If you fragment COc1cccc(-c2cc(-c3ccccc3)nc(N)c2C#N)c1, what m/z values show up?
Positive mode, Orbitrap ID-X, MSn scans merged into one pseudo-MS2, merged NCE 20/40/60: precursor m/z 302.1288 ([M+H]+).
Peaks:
SMALL: 257.0946,155.0602,191.0728,215.0604. MEDIUM: 258.1026 [C17H12N3+],242.0838 [C17H10N2+],208.0995,233.0949,190.0650,214.0651,241.0760 [C17H9N2+],231.0917 [C16H11N2+]. LARGE: 302.1291 [C19H16N3O+],259.1104.
